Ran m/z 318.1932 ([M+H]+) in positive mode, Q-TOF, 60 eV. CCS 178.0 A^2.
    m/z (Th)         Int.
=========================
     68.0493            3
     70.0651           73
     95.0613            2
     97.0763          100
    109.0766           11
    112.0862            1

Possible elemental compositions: C16H23N5O2 (+2.4 ppm), C14H28N3O3P (-2.9 ppm), C11H24ClN9 (+5.1 ppm); 15 CHNOPSFCl formulas within 10 ppm. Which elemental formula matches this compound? C16H23N5O2. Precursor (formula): C16H24N5O2+. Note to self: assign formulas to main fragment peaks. 109.0766 C6H9N2+; 97.0763 C5H9N2+; 70.0651 C4H8N+. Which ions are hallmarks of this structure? 70.0651 = pyrrolinium (proline/pyrrolidine immonium). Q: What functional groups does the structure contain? amide; pyrrolidine; pyrazole. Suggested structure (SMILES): n1c(C2CCCN2C(=O)CCn2nc(C)cc2C)noc1CC.
